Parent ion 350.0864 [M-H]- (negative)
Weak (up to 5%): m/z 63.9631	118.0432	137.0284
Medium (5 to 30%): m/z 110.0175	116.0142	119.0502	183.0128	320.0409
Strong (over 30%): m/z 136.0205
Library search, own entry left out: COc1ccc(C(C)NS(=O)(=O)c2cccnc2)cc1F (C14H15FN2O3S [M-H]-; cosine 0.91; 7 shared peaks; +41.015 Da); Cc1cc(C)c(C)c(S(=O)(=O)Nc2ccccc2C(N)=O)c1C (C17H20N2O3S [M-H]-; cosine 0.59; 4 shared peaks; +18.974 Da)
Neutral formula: C17H18FNO4S
From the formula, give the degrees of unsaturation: 9
Output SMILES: O=S(=O)(NC(C)c1ccc(OC)c(F)c1)c1ccc2c(c1)CCO2
Instrument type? Bruker timsTOF Pro 2
Which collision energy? 60 eV
Collision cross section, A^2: 178.0
